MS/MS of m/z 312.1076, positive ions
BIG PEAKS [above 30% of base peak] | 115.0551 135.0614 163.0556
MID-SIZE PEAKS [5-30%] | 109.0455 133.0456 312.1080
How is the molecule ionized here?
[M+H]+
Monoisotopic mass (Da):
311.0991
Formulas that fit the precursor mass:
C10H22ClN5S2 (-0.6 ppm), C15H18FNO3S (+3.8 ppm), C10H13N7O5 (+8.1 ppm); 39 CHNOPSFCl formulas within 10 ppm
Which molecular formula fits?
C15H18FNO3S
Annotate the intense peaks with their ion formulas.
163.0556 C10H8FO+, 135.0614 C9H8F+, 133.0456 C9H6F+, 109.0455 C7H6F+
Signature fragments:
109.0455 = fluorobenzyl
Sum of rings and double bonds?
7
Anyone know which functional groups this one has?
amide; sulfone; benzene ring; aryl fluoride
Molecular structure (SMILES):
CC1C(NC(=O)C2(c3cccc(F)c3)CC2)CCS1(=O)=O
Which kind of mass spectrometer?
Bruker timsTOF Pro 2
CE:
20/40/60 eV combined
CCS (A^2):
168.4
